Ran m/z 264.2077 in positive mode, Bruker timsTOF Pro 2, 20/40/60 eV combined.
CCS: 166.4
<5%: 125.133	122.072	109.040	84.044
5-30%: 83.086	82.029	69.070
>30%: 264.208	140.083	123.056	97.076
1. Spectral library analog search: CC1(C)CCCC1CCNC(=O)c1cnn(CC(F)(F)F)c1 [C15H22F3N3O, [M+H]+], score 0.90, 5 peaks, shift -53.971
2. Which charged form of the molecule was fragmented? [M+H]+
3. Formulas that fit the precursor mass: C15H25N3O (+2.5 ppm), C13H30NO2P (-3.8 ppm), C14H30ClNO (-4.4 ppm); 5 CHNOPSFCl formulas within 10 ppm
4. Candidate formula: C15H25N3O
5. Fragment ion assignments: 140.083 C6H10N3O+, 123.056 C6H7N2O+, 97.076 C5H9N2+, 83.086 C6H11+, 82.029 C4H4NO+
6. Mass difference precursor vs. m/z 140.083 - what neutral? C9H16
7. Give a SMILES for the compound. O=C(NC(CC)C1CCCCC1)c1cnn(C)c1C
